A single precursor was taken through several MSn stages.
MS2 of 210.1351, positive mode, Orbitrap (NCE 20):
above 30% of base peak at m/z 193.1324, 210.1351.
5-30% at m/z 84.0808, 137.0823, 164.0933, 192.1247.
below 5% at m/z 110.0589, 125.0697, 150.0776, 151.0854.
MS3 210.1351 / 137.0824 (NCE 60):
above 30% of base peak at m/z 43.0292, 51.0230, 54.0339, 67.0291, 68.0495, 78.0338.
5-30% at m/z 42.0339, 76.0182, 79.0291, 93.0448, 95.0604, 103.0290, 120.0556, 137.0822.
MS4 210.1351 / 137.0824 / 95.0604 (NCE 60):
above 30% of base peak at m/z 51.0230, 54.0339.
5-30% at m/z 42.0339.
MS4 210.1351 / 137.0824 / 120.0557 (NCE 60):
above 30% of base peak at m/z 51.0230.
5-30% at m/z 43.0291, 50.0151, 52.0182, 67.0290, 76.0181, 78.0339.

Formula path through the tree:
C9H16N5O+, minus C3H7NO gives C6H9N4+, minus CH2N2 gives C5H7N2+
C9H16N5O+, minus C3H7NO gives C6H9N4+, minus H3N gives C6H6N3+
{"adduct": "[M+H]+", "formula": "C9H15N5O", "class": "Organic nitrogen compounds > Organonitrogen compounds > Amines", "name": "minoxidil", "smiles": "N=c1nc(N2CCCCC2)cc(N)n1O"}
